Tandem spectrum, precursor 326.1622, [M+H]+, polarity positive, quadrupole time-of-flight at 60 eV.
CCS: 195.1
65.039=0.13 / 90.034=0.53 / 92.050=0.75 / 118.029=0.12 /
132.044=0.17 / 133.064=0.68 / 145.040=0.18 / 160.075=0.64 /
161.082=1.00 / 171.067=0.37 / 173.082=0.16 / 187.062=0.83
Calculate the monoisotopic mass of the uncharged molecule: 325.1539. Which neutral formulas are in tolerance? C9H21ClFN9O (+2.3 ppm), C16H24ClN3O2 (-2.4 ppm), C17H19N5O2 (+3.2 ppm), C13H24FNO7 (+3.8 ppm), C14H25F2NO3S (+8.0 ppm); 30 CHNOPSFCl formulas within 10 ppm. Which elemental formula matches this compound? C17H19N5O2. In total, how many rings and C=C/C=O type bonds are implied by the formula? 11. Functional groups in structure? amide, benzene ring. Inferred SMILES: CCC(CC)c1cc(C(=O)Nc2cccc(-n3cnnc3)c2)on1.
